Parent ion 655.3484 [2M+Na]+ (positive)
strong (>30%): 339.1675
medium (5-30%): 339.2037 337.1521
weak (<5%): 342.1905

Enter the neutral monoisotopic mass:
316.1787
Neutral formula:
C18H24N2O3
Suggested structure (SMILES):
CC1CCN(C(=O)CN2CC(CC(=O)O)c3ccccc32)CC1
Which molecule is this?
2-{1-[2-(4-methylpiperidin-1-yl)-2-oxoethyl]-2,3-dihydro-1H-indol-3-yl}acetic acid
Instrument:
Bruker timsTOF Pro 2
Which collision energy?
stepped 20/40/60 eV
CCS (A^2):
248.8
